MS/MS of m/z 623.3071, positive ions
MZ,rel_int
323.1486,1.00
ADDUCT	[2M+Na]+
FORMULA	C16H20N4O2
FRAGMENTS	323.1486 C16H20N4NaO2+
INSTRUMENT	Bruker timsTOF Pro 2
COLLISION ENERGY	20 eV
CCS	268.8
